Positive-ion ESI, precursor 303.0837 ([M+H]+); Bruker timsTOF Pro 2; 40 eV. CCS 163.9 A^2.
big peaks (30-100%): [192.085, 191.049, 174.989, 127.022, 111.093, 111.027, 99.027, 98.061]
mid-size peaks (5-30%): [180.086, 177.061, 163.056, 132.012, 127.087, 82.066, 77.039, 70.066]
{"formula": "C12H18N2O3S2", "groups": "amide; sulfonamide; pyrrolidine; thiophene", "smiles": "CNC(=O)C1CCN(S(=O)(=O)c2sc(C)cc2C)C1", "name": "1-[(3,5-dimethylthiophen-2-yl)sulfonyl]-N-methylpyrrolidine-3-carboxamide"}
